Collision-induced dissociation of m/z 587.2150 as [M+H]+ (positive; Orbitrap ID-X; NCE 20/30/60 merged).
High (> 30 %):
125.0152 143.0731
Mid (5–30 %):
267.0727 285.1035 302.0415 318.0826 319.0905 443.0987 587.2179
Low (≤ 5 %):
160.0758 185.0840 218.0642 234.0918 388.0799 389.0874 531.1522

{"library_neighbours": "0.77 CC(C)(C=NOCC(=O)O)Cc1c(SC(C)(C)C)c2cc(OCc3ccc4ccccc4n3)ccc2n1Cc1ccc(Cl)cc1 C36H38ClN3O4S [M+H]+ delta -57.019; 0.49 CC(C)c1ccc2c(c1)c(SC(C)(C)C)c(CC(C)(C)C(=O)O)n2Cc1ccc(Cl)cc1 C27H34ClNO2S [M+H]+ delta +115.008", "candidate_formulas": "C26H32Cl2N10O2 (-1.6 ppm), C33H27FN8S (+2.4 ppm), C20H35F5N4O8S (-3.2 ppm), C34H35ClN2O3S (+3.5 ppm), C23H33Cl2FN10O3 (-3.6 ppm); 343 CHNOPSFCl formulas within 5 ppm", "formula": "C34H35ClN2O3S", "neutral_losses": "C4H8 (butene) to 531.1522", "rdbe": "18", "class": "Organoheterocyclic compounds > Quinolines and derivatives", "name": "Quiflapon", "smiles": "CC(C)(Cc1c(SC(C)(C)C)c2cc(OCc3ccc4ccccc4n3)ccc2n1Cc1ccc(Cl)cc1)C(=O)O"}
